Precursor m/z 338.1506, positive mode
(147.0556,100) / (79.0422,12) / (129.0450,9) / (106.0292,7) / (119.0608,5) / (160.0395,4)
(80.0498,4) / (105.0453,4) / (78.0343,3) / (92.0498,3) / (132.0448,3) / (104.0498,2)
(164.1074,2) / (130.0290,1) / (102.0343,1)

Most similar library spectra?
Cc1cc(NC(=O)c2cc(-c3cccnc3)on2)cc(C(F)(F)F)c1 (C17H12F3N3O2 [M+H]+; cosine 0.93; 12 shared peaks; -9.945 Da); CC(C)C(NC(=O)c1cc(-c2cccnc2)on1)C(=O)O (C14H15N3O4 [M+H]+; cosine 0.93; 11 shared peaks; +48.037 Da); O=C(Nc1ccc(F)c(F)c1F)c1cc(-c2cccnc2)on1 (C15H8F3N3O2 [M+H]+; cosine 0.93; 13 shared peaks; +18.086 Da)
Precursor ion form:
[M+H]+
Monoisotopic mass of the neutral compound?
337.1426
Which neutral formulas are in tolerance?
C19H19N3O3 (+2.0 ppm), C8H22ClF2N7O3 (-2.2 ppm), C11H23N5O5S (+4.0 ppm), C10H22F3N3O6 (-8.1 ppm), C17H18F3N3O (+9.3 ppm); 49 CHNOPSFCl formulas within 10 ppm
Composition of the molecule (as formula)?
C19H19N3O3
Which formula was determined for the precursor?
C19H20N3O3+
What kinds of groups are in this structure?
amide, phenol, benzene ring, pyridine
Deduced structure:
CC(C)(C)c1ccc(O)c(NC(=O)c2cc(-c3cccnc3)on2)c1
Instrument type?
Bruker timsTOF Pro 2
Energy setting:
40 eV
Collision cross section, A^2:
202.3
